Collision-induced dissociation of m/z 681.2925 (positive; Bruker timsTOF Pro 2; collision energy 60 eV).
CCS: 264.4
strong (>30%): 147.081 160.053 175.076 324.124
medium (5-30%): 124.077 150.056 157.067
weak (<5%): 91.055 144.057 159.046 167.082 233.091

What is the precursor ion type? [2M+H]+. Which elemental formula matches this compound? C19H20N2O4. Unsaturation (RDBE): 11. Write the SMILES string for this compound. COc1ccc(C2CC2C(=O)Nc2cc(C(N)=O)ccc2OC)cc1.
